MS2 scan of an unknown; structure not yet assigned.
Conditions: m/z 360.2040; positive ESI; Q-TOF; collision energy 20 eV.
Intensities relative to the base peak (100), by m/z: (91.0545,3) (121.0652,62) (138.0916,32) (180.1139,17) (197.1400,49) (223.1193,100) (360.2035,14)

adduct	[M+H]+
formula	C18H25N5O3
groups	methoxy, urea, benzene ring
smiles	COc1ccccc1CNC(=O)NCCCn1nc2n(c1=O)CCCC2
name	1-[(2-methoxyphenyl)methyl]-3-(3-{3-oxo-2H,3H,5H,6H,7H,8H-[1,2,4]triazolo[4,3-a]pyridin-2-yl}propyl)urea
